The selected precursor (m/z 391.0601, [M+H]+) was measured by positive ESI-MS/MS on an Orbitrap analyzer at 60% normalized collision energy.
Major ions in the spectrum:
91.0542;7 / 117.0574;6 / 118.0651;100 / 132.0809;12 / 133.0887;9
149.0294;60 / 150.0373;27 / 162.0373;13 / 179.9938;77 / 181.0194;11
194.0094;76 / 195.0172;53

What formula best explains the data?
C18H18N2O2S3
Proposed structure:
Cc1csc(-c2cc(S(=O)(=O)N3c4ccccc4CC3C)c(C)s2)n1
